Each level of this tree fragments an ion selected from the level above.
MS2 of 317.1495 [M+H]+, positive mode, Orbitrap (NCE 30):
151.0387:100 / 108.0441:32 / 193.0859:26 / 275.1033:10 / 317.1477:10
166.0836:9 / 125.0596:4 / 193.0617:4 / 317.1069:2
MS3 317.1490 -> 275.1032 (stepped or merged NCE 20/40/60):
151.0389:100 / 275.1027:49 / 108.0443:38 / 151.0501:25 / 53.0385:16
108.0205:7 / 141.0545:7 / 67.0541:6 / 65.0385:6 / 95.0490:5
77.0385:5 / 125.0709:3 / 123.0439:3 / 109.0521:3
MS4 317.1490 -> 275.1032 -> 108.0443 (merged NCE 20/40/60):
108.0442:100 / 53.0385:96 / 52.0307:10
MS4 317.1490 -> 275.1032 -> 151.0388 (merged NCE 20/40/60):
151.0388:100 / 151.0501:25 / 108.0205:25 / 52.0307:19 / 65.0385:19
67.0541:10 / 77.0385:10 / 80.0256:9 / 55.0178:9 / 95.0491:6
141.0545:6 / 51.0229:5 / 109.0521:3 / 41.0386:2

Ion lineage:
C17H21N2O4+ -(C3H6)-> C14H15N2O4+ -(C8H9NO3)-> C6H6NO+
C17H21N2O4+ -(C3H6)-> C14H15N2O4+ -(C6H8N2O)-> C8H7O3+
formula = C17H20N2O4
smiles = COc1cc(C(=O)NN=Cc2ccc(C)o2)ccc1OC(C)C
